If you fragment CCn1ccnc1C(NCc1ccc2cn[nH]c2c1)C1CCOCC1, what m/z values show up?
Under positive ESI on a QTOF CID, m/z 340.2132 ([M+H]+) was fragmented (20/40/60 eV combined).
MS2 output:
69.0454 | 4 C3H5N2+
81.0455 | 3 C4H5N2+
82.0534 | 5 C4H6N2+
97.0767 | 32 C5H9N2+
109.0767 | 5 C6H9N2+
110.0843 | 4 C6H10N2+
131.0609 | 21 C8H7N2+
133.0765 | 4 C8H9N2+
135.0923 | 8 C8H11N2+
147.0923 | 5 C9H11N2+
161.1076 | 7 C10H13N2+
163.1234 | 50 C10H15N2+
175.1233 | 11 C11H15N2+
193.1340 | 100 C11H17N2O+
244.1448 | 5 C14H18N3O+
340.2137 | 5 C19H26N5O+
